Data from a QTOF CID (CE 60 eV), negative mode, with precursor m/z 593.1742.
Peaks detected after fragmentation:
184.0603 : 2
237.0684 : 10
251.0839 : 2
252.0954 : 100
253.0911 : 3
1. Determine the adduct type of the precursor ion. [2M-H]-
2. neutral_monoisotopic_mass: 297.0914
3. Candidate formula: C16H12FN3O2
4. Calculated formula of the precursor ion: C32H23F2N6O4-
5. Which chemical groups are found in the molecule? carboxylic acid; benzene ring; pyridine; pyrazole; aryl fluoride
6. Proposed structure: Cn1nccc1C=Cc1cc(C(=O)O)c2ccc(F)cc2n1
